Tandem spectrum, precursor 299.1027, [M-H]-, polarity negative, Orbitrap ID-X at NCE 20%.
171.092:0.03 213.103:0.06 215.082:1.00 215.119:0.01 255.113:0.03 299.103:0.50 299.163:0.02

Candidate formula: C16H16N2O4
What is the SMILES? CC(=NNC(=O)c1cccc(C)c1)c1c(O)cc(C)oc1=O
